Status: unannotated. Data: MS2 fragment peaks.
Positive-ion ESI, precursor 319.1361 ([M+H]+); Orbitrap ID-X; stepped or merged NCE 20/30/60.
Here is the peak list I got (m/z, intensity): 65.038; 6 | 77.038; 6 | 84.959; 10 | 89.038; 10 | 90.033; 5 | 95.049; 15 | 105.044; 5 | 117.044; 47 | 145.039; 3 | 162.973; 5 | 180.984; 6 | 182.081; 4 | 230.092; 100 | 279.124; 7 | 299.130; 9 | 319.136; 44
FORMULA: C16H16F2N4O
GROUPS: amide, benzene ring
SMILES: O=C(NC1(C(F)F)CC1)c1nc(C2CC2)n(-c2ccccc2)n1
NAME: 5-cyclopropyl-N-[1-(difluoromethyl)cyclopropyl]-1-phenyl-1H-1,2,4-triazole-3-carboxamide
